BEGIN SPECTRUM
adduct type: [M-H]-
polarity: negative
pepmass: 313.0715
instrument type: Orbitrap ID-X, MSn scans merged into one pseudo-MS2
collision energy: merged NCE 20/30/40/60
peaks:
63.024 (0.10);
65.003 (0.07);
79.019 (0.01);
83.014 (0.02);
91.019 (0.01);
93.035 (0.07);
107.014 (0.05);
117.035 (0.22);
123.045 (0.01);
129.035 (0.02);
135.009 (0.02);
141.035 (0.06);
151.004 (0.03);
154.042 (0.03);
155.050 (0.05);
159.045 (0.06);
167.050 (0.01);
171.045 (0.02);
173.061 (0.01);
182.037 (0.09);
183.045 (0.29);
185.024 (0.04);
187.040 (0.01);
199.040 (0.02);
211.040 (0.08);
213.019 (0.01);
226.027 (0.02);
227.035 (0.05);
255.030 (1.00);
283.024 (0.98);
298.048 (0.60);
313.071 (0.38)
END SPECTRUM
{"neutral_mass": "314.0790", "precursor_ion": "C17H13O6-", "fragments": "298.048 C16H10O6-, 283.024 C15H7O6-, 255.030 C14H7O5-", "neutral_losses": "CH3 (a methyl radical) to 298.048", "diagnostic_ions": "151.004 = flavonoid A-ring RDA ion (1,3A-)", "formula": "C17H14O6", "rdbe": "11", "class": "Phenylpropanoids and polyketides / Flavonoids", "np_class": "Shikimates and Phenylpropanoids; Flavonoids", "groups": "phenol, methoxy, benzene ring", "smiles": "COc1cc(O)c2c(=O)c(OC)c(-c3ccc(O)cc3)oc2c1", "name": "Kumatakenin", "reported_from": "Glycyrrhiza glabra, Chiliadenus iphionoides, Glycyrrhiza aspera and 41 more"}
